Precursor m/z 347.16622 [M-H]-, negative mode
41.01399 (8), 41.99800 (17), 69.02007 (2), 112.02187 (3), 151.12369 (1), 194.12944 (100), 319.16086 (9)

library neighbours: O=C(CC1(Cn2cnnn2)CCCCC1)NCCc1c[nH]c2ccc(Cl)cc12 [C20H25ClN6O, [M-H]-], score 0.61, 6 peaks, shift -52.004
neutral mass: 348.1732
formula: C16H24N6OS
diagnostic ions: 41.99800 = cyanate
smiles: n1(CC2(CC(=O)NCCc3nc(C)cs3)CCCCC2)cnnn1
instrument: Orbitrap ID-X
collision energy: stepped or merged NCE 15/20/60
